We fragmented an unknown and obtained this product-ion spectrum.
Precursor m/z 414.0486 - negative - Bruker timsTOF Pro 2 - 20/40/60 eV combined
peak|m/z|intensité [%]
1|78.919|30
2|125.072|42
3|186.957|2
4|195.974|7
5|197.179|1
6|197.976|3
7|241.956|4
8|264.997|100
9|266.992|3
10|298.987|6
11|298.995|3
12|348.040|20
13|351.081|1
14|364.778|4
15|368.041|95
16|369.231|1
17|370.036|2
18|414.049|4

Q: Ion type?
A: [M+HCOO]-
Q: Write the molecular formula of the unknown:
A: C15H17BrFN3O2
Q: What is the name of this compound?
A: N-[2-(5-bromo-2-fluorophenyl)ethyl]-3-cyclopropyl-4-oxoimidazolidine-1-carboxamide
Q: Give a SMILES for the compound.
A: O=C(NCCc1cc(Br)ccc1F)N1CC(=O)N(C2CC2)C1
